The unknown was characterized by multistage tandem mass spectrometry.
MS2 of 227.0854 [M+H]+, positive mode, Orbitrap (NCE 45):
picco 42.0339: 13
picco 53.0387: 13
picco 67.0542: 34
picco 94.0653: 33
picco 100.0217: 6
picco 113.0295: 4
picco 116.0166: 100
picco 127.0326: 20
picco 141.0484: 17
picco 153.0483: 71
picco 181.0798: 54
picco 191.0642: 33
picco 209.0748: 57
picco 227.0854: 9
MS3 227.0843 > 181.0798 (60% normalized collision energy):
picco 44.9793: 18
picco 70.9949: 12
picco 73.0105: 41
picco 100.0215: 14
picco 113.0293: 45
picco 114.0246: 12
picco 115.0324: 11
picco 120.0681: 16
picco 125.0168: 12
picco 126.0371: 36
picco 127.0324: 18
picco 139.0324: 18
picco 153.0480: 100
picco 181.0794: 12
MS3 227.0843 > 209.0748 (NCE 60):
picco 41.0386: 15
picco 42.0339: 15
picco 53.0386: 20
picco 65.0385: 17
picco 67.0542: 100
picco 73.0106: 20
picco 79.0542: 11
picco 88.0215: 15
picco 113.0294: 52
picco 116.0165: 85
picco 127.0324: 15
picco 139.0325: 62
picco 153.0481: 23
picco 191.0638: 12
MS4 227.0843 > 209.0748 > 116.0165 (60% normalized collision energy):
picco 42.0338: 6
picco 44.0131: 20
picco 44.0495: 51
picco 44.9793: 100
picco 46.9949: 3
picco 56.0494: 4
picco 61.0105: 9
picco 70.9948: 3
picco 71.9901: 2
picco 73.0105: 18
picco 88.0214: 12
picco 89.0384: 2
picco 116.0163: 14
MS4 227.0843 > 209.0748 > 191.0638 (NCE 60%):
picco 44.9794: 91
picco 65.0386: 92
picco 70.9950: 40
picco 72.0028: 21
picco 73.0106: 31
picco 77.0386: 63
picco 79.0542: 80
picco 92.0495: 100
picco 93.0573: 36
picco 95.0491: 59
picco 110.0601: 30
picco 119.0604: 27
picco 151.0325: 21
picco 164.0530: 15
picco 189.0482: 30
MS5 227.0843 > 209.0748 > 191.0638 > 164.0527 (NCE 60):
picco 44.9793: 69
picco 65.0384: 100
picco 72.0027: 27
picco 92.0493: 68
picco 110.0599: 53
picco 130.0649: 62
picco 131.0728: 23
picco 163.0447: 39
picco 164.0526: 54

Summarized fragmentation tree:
C10H15N2O2S+ -(CH2O2)-> C9H13N2S+
C10H15N2O2S+ -(H2O)-> C10H13N2OS+ -(H2O)-> C10H11N2S+ -(CHN)-> C9H10NS+
{"formula": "C10H14N2O2S", "smiles": "Cc1csc(N2CCCC(C(=O)O)C2)n1"}
